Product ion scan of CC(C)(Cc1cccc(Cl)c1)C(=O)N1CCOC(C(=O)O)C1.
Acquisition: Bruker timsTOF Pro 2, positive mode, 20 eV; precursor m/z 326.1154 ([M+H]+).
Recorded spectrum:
86.061;0.02|125.016;0.19|132.066;0.10|167.063;1.00
195.058;0.02|326.116;0.11
Collision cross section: 163.3
